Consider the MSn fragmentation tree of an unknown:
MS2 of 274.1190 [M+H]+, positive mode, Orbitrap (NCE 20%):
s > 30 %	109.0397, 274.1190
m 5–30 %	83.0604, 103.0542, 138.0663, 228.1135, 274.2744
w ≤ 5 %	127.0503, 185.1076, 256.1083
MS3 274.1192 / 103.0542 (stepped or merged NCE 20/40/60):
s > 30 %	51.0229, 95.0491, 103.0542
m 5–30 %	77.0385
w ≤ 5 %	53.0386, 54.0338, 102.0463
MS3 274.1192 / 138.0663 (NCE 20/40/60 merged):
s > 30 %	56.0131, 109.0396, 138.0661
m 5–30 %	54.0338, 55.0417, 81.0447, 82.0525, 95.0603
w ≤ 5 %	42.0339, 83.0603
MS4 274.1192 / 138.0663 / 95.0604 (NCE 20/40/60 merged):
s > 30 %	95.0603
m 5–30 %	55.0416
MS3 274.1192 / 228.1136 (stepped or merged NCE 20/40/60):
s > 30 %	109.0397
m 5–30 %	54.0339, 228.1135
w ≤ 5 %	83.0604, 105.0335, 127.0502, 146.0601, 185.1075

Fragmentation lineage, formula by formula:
C14H16N3O3+, minus C6H9N3O3 gives C8H7+
C14H16N3O3+, minus C8H8O2 gives C6H8N3O+, minus CHNO gives C5H7N2+
C14H16N3O3+, minus CH2O2 gives C13H14N3O+
formula	C14H15N3O3
smiles	c1ccccc1C(CNC(=O)c1ccnn1C)C(=O)O
